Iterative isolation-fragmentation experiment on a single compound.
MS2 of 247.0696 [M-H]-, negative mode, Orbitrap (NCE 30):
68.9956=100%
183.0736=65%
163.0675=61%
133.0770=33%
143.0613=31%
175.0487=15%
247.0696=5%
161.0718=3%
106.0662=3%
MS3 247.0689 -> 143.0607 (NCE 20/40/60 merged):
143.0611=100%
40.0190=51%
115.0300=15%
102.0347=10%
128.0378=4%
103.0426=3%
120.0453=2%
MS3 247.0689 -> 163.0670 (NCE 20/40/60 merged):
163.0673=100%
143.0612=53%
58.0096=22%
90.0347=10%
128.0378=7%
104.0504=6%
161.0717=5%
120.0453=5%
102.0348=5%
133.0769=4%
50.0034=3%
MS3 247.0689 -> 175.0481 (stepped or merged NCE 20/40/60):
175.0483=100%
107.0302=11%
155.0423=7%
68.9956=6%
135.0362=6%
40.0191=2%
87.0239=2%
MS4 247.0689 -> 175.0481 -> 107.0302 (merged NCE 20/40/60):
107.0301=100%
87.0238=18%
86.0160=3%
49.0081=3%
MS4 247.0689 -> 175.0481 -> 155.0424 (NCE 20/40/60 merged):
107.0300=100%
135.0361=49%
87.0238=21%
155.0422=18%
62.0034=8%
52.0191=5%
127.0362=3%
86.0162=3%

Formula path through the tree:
C10H10F3N2O2- -(CH3F3O2)-> C9H7N2-
C10H10F3N2O2- -(CH2F2O2)-> C9H8FN2-
C10H10F3N2O2- -(C3H4O2)-> C7H6F3N2- -(FH)-> C7H5F2N2-
formula	C10H11F3N2O2
smiles	CC(C(=O)O)n1nc(C(F)(F)F)c2c1CCC2
